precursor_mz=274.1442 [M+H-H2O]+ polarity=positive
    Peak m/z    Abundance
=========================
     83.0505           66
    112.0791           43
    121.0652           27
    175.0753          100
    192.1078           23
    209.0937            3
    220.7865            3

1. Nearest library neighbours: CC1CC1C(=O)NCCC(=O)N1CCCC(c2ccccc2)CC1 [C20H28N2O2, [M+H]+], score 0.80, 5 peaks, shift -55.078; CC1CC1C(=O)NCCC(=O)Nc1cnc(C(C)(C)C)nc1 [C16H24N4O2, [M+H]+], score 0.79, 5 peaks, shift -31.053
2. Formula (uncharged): C16H21NO4
3. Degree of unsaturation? 7
4. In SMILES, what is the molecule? O(C)c1ccccc1CC(CNC(=O)C1CC1C)C(=O)O
5. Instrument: Bruker timsTOF Pro 2
6. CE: 20 eV
7. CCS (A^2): 164.2
